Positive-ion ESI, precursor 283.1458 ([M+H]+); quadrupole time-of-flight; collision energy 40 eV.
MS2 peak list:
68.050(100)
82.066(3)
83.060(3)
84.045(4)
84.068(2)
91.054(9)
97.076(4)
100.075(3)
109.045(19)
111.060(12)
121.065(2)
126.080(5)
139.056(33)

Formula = C14H19FN2O3
Smiles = COC1CNCC1NC(=O)COc1cc(C)ccc1F
